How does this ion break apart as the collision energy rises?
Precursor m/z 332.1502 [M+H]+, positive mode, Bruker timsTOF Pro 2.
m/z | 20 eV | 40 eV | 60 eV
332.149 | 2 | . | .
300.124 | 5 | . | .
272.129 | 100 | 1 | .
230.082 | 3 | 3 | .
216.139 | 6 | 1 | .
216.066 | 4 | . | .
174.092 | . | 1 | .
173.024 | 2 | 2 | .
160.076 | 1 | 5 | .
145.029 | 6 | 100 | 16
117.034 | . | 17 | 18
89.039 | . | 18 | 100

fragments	272.129 C16H18NO3+; 145.029 C9H5O2+; 117.034 C8H5O+
formula	C18H21NO5
smiles	C(=O)(c1cc2ccccc2c(=O)o1)N(C)C(CC(C)C)C(=O)OC
